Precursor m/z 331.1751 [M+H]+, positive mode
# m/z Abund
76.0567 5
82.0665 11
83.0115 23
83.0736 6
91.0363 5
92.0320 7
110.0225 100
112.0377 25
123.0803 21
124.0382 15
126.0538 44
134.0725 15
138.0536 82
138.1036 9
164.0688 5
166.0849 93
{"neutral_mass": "330.1667", "candidate_formulas": "C14H28F2O4S (+0.6 ppm), C13H26F3N2O2P (-1.7 ppm), C17H30O2S2 (-2.7 ppm), C15H21F3N4O (+3.3 ppm), C14H25F3O5 (+7.3 ppm); 41 CHNOPSFCl formulas within 10 ppm", "formula": "C15H21F3N4O", "fragments": "166.0849 C7H11F3N+; 138.0536 C5H7F3N+; 126.0538 C4H7F3N+; 124.0382 C4H5F3N+; 112.0377 C3H5F3N+; 110.0225 C3H3F3N+; 83.0115 C2H2F3+; 82.0665 C5H8N+", "smiles": "CN(C)c1ncccc1NC(=O)C1CCCN(CC(F)(F)F)C1", "instrument": "Bruker timsTOF Pro 2", "collision_energy": "60 eV", "ccs": "170.0"}
